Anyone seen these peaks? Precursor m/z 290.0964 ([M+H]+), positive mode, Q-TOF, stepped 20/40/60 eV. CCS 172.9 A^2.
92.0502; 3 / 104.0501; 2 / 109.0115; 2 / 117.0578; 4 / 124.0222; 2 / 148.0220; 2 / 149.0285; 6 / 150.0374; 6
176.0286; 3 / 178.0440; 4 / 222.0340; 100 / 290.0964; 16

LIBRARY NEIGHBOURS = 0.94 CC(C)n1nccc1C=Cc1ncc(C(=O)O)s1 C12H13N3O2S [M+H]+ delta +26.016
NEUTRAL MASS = 289.0885
CANDIDATE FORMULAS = C9H18F2NO5P (+0.2 ppm), C14H15N3O2S (+2.2 ppm), C13H20ClNO2S (-4.2 ppm), C8H15ClF3N5O (-9.0 ppm), C14H12FN3O3 (+9.9 ppm); 40 CHNOPSFCl formulas within 10 ppm
FORMULA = C14H15N3O2S
FRAGMENTS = 222.0340 C9H8N3O2S+, 178.0440 C8H8N3S+, 176.0286 C8H6N3S+, 117.0578 C8H7N+
SMILES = O=C(O)c1cnc(C=Cc2ccnn2CC2CCC2)s1
